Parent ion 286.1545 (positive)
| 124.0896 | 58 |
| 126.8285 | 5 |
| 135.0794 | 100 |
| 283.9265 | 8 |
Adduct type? [M+H]+. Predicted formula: C16H19N3O2. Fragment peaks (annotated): 135.0794 C9H11O+. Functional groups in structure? amide; methoxy; benzene ring. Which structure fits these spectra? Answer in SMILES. COc1cc(CC(=O)Nc2cc(C)c(C)nn2)ccc1C. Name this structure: N-(5,6-dimethylpyridazin-3-yl)-2-(3-methoxy-4-methylphenyl)acetamide. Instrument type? Bruker timsTOF Pro 2. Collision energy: 40 eV. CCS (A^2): 171.1.
